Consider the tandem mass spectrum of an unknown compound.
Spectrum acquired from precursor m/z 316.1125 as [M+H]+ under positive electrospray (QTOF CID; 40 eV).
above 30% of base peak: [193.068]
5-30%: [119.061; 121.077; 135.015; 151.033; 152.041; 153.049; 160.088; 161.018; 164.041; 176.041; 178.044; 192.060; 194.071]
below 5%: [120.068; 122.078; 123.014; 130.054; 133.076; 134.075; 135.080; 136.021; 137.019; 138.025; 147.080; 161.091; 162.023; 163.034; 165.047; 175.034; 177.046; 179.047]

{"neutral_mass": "315.1041", "precursor_ion": "C16H18N3O2S+", "fragments": "192.060 C9H10N3S+, 178.044 C8H8N3S+, 176.041 C9H8N2S+, 161.018 C8H5N2S+", "formula": "C16H17N3O2S", "smiles": "c1(OC)ccc(OCc2nc(-c3cn(C)nc3C)cs2)cc1"}
